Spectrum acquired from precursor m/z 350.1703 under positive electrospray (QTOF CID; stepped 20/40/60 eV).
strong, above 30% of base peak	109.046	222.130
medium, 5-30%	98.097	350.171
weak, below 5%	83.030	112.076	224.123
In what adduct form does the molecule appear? [M+H]+
m/z 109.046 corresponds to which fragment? C7H6F+
Any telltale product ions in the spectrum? 109.046 = fluorobenzyl
Which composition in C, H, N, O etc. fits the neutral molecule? C18H24FN3OS
Structural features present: tertiary amine, benzene ring, piperidine, aryl fluoride
Inferred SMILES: CC(C)c1nnc(CN2CCC(OCc3ccccc3F)CC2)s1
Annotated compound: 4-[(2-fluorophenyl)methoxy]-1-{[5-(propan-2-yl)-1,3,4-thiadiazol-2-yl]methyl}piperidine
